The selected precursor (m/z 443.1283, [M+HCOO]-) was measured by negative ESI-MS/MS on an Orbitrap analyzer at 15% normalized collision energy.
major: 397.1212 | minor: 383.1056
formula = C19H16F2N6O2
smiles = O=C(NCCn1ncc2c(NCc3ccco3)ncnc21)c1ccc(F)cc1F
